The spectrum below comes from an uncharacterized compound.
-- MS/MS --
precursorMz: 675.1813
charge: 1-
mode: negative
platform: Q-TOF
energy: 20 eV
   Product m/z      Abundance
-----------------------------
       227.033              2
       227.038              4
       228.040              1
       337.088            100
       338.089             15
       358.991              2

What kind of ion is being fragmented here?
[2M-H]-
What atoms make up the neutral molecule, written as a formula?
C15H18N2O5S
Proposed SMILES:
Cc1noc(C)c1NS(=O)(=O)c1cc(C(=O)O)ccc1C(C)C
